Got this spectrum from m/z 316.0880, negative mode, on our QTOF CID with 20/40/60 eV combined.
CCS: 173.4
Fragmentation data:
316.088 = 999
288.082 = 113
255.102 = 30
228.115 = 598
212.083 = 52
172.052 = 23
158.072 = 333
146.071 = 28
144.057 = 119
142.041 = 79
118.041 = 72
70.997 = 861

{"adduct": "[M-H]-", "formula": "C14H15N5O2S", "rdbe": "10", "smiles": "s1nnc(C)c1C(=O)N1CC(C)(C)C(=O)Nc2ccncc21"}
